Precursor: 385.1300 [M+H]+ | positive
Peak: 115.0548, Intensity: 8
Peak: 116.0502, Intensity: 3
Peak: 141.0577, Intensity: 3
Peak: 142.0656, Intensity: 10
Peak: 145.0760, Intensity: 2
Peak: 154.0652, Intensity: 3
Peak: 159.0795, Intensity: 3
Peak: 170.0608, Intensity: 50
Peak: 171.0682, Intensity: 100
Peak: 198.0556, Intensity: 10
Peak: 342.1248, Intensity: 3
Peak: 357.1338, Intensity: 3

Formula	C22H16N4O3
Groups	amide, benzene ring, pyridine, pyrimidine
Smiles	O=C(Nc1ccc(Oc2ncccn2)cc1)c1cccc(Oc2ccncc2)c1
Instrument	Bruker timsTOF Pro 2
Collision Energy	60 eV
Ccs	195.0
